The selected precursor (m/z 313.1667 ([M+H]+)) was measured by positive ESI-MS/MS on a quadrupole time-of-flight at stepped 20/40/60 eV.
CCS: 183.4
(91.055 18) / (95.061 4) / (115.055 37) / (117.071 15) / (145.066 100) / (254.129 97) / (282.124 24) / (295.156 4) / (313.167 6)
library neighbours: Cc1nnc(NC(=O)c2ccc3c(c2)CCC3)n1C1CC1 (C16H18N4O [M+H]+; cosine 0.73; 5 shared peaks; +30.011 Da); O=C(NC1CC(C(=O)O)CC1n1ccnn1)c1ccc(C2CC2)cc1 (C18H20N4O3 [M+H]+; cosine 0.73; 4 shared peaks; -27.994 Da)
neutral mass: 312.1586
formula: C17H20N4O2
smiles: CNC(=O)C(Cc1c[nH]cn1)NC(=O)c1cccc(C2CC2)c1
